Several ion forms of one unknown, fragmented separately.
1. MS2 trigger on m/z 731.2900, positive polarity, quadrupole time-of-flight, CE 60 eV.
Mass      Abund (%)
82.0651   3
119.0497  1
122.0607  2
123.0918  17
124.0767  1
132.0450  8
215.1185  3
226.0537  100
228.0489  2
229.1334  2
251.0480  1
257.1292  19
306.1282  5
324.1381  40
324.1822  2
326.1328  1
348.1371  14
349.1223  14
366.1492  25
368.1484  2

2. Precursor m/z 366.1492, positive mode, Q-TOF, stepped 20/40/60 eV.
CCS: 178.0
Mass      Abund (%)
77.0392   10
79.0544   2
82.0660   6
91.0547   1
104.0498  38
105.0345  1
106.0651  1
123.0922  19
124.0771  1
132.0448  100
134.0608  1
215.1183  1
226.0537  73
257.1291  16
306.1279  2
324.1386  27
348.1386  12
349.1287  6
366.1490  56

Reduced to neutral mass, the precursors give 365.1414 from 731.2900 as [2M+H]+; 365.1419 from 366.1492 as [M+H]+.
1. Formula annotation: C17H23N3O4S
2. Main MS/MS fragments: from the [2M+H]+ precursor, 257.1292 C15H17N2O2+; 226.0537 C10H12NO3S+; 215.1185 C13H15N2O+; 132.0450 C8H6NO+; 123.0918 C7H11N2+
3. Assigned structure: CCS(=O)(=O)NCc1ccc(C(=O)N2C3CCC2CC(=O)NC3)cc1
